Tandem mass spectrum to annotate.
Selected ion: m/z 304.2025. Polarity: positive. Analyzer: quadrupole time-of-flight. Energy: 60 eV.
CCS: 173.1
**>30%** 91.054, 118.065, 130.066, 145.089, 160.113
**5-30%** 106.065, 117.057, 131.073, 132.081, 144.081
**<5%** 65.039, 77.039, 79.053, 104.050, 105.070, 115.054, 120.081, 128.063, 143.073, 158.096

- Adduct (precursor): [M+H]+
- For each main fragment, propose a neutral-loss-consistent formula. 160.113 C11H14N+; 145.089 C10H11N+; 130.066 C9H8N+; 118.065 C8H8N+; 91.054 C7H7+
- formula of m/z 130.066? C9H8N+
- Product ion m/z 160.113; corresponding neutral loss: C6H12N2O2
- Anything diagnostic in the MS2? 91.054 = benzyl/tropylium
- What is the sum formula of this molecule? C17H25N3O2
- SMILES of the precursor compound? CCNC(=O)CNC(=O)CCN1c2ccccc2CCC1C
- Compound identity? N-[(ethylcarbamoyl)methyl]-3-(2-methyl-1,2,3,4-tetrahydroquinolin-1-yl)propanamide
